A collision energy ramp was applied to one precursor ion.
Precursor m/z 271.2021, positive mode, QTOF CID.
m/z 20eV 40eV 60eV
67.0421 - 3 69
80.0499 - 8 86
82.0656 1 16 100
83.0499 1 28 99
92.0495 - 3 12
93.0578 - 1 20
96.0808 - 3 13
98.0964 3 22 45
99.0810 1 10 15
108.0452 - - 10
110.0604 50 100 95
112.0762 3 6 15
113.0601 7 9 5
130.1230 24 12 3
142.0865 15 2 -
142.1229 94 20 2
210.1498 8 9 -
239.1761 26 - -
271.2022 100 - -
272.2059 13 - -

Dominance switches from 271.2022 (C14H27N2O3+) to 82.0656 (C5H8N+) across the collision energy range.
Question: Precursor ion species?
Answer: [M+H]+
Question: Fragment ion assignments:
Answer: 239.1761 C13H23N2O2+, 142.1229 C8H16NO+, 142.0865 C7H12NO2+, 130.1230 C7H16NO+, 112.0762 C6H10NO+, 110.0604 C6H8NO+, 108.0452 C6H6NO+, 99.0810 C6H11O+
Question: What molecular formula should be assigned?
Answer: C14H26N2O3
Question: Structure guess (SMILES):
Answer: COCC1(C(=O)N2CCC(C)C(OC)C2)CCNC1
